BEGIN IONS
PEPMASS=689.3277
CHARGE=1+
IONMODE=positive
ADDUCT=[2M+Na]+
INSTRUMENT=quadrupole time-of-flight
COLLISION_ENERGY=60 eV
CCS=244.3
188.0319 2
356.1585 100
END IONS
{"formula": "C17H23N3O4", "fragments": "356.1585 C17H23N3NaO4+", "smiles": "Cc1cc(O)cc(=O)n1CC(=O)N1CCC2(CCN(C)C2=O)CC1", "name": "8-[2-(4-hydroxy-6-methyl-2-oxo-1,2-dihydropyridin-1-yl)acetyl]-2-methyl-2,8-diazaspiro[4.5]decan-1-one"}
